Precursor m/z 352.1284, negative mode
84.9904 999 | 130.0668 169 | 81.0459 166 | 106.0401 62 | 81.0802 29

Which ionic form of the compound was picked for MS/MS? [M-H]-. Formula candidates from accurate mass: C17H18F3N3O2 (+1.6 ppm), C22H21ClFN (+2.9 ppm), C12H21F2N5O3S (+6.7 ppm), C16H24N3O2PS (+8.5 ppm); 70 CHNOPSFCl formulas within 10 ppm. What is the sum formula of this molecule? C17H18F3N3O2. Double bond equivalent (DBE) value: 9. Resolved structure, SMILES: FC(F)(F)Oc1cccc(C2(CNC(=O)c3n[nH]cc3C)CCC2)c1. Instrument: Bruker timsTOF Pro 2. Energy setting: 60 eV. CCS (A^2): 189.9.
